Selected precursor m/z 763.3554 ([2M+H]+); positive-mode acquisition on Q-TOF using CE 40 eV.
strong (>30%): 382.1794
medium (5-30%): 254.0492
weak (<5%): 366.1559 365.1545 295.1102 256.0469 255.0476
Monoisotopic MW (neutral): 381.1722
Predicted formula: C18H27N3O4S
Any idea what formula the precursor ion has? C36H55N6O8S2+
Present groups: amide, primary amine, sulfonamide, benzene ring, piperidine, morpholine
Can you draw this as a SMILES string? CC1(C)CN(S(=O)(=O)c2ccccc2C(=O)N2CCOCC2)CCC1N
